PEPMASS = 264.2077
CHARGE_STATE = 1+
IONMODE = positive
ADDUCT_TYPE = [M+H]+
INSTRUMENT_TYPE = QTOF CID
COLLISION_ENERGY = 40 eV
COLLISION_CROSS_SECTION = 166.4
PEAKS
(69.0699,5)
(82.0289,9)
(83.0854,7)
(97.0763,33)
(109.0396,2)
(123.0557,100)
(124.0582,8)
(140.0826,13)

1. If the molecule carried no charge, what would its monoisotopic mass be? 263.1998
2. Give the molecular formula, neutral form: C15H25N3O
3. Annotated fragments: 140.0826 C6H10N3O+; 123.0557 C6H7N2O+; 97.0763 C5H9N2+
4. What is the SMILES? CCC(NC(=O)c1cnn(C)c1C)C1CCCCC1
5. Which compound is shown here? N-(1-cyclohexylpropyl)-1,5-dimethyl-1H-pyrazole-4-carboxamide
